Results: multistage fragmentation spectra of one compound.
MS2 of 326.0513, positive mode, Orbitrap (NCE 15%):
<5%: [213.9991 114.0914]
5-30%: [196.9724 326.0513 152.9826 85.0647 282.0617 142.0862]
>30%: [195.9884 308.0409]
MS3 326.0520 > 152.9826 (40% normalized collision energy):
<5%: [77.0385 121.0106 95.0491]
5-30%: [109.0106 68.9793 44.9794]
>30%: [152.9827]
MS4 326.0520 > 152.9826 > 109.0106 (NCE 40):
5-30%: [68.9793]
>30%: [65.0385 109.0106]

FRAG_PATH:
C14H16NO4S2+ -(C7H11NO4)-> C7H5S2+ -(CS)-> C6H5S+
1. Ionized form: [M+H]+
2. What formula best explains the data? C14H15NO4S2
3. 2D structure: O=C(O)c1sc2ccsc2c1CNC(=O)C1CCCCO1
